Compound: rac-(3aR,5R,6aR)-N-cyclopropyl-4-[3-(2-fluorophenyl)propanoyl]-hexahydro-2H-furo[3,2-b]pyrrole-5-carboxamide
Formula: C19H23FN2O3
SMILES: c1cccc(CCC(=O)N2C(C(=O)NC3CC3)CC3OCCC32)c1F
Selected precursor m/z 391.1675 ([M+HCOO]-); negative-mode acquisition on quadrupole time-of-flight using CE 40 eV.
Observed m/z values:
(110.062 3%)
(121.046 3%)
(146.063 4%)
(147.046 14%)
(165.104 54%)
(167.051 6%)
(177.102 5%)
(195.114 100%)
(212.107 13%)
(232.116 4%)
(242.117 2%)
(345.162 3%)
CCS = 190.8
